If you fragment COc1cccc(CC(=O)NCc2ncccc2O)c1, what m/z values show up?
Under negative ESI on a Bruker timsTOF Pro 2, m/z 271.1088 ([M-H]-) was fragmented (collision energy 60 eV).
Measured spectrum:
over 30%: [107.0382]
5 to 30%: [106.0421, 123.0569]
up to 5%: [94.0302]
CCS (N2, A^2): 162.0
